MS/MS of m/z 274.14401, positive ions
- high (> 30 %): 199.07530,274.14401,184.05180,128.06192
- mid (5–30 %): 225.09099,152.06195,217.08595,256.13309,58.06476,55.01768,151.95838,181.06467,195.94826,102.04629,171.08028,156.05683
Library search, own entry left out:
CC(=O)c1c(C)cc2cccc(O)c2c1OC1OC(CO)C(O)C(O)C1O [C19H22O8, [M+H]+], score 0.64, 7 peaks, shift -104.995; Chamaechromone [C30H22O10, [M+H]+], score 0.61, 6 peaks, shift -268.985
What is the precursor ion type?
[M+H]+
From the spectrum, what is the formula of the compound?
C16H19NO3
Fragment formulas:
199.07530 C13H11O2+, 184.05180 C12H8O2+, 128.06192 C10H8+
Identify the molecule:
Sanguinine
Inferred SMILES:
CN1CCC23C=CC(O)CC2Oc2c(O)ccc(c23)C1
Top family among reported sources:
Amaryllidaceae
MS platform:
Orbitrap ID-X, MSn scans merged into one pseudo-MS2
Energy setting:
merged NCE 20/30/40/60
